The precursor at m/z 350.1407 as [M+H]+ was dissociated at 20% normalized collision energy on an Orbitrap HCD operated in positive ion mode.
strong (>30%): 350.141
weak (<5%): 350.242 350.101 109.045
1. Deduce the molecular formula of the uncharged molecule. C19H16FN5O
2. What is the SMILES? Cc1nc(-c2cnccn2)nc2c1CCC(=O)N2Cc1ccccc1F
3. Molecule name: 8-[(2-FLUOROPHENYL)METHYL]-4-METHYL-2-(PYRAZIN-2-YL)-5H,6H,7H,8H-PYRIDO[2,3-D]PYRIMIDIN-7-ONE
